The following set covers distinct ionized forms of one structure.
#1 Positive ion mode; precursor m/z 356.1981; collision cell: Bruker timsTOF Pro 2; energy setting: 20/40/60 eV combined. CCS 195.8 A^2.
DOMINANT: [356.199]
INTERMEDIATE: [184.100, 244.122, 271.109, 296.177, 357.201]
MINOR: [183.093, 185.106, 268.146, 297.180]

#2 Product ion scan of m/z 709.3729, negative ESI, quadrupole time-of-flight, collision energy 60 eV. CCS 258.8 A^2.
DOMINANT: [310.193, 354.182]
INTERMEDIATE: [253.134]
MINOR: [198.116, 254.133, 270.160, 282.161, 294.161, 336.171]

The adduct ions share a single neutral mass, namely 355.1908 from 356.1981 as [M+H]+, 355.1901 from 709.3729 as [2M-H]-.
- Give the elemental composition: C20H25N3O3
- Main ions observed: from the [2M-H]- precursor, 354.182 C20H24N3O3-; 336.171 C20H22N3O2-; 310.193 C19H24N3O-; 294.161 C18H20N3O-; 253.134 C16H17N2O-
- Please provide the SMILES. CCN(C(=O)c1ccc(-n2nc(C)c(CCC(=O)O)c2C)cc1)C1CC1
